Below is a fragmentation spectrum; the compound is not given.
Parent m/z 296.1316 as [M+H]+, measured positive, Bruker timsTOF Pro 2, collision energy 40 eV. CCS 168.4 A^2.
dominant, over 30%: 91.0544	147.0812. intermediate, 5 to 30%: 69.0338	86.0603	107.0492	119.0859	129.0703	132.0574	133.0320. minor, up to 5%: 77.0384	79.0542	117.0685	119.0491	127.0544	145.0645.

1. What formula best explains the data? C15H21NO3S
2. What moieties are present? amide, benzene ring
3. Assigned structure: CC(CS(C)=O)C(=O)NC1CCCOc2ccccc21
4. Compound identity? 3-methanesulfinyl-2-methyl-N-(2,3,4,5-tetrahydro-1-benzoxepin-5-yl)propanamide
